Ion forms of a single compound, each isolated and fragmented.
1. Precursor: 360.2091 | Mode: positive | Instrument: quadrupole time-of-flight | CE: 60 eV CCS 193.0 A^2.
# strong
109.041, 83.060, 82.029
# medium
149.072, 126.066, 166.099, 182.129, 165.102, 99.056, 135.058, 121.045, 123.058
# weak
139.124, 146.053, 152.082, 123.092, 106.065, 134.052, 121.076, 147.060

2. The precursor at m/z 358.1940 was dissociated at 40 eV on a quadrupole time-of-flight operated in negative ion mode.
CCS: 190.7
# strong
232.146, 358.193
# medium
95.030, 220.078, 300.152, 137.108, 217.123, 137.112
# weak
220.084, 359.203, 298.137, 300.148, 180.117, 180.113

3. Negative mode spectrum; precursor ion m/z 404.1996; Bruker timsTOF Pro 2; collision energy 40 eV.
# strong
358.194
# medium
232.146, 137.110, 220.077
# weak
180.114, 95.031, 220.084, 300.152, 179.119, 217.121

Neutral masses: 359.2018 from 360.2091 as [M+H]+, 359.2013 from 358.1940 as [M-H]-, 359.2014 from 404.1996 as [M+HCOO]-.
Formula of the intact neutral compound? C20H26FN3O2. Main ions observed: from the [M+HCOO]- precursor, 358.194 C20H25FN3O2-; 232.146 C13H18N3O-. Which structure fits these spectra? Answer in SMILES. Cn1cc(C(=O)NC2(c3cccc(F)c3)CCOCC2)c(C(C)(C)C)n1.
